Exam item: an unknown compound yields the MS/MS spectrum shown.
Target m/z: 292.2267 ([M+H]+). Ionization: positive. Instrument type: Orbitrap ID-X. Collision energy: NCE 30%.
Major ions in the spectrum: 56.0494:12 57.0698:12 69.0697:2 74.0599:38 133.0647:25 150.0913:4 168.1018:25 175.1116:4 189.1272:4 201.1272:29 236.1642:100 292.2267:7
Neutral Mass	291.2198
Precursor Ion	C18H30NO2+
Fragments	236.1642 C14H22NO2+, 201.1272 C14H17O+, 168.1018 C9H14NO2+, 133.0647 C9H9O+, 74.0599 C3H8NO+
Neutral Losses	C4H8 (butene) to 236.1642
Diagnostic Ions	57.0698 = butyl cation
Formula	C18H29NO2
Rdbe	5
Class	Benzenoids / Phenol ethers
Groups	alcohol; secondary amine; benzene ring
Smiles	CC(C)(C)NCC(O)COc1ccccc1C1CCCC1
Name	penbutolol
